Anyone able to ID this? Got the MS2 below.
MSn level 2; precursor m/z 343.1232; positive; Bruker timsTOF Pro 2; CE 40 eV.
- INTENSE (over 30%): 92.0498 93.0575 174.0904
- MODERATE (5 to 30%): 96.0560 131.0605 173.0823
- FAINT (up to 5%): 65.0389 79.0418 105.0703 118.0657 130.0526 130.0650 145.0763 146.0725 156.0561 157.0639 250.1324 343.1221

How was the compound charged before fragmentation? [M+H]+. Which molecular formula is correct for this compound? C17H18N4O2S. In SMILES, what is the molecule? CCc1ccc(S(=O)(=O)Nc2ccn(Cc3ccccn3)n2)cc1.
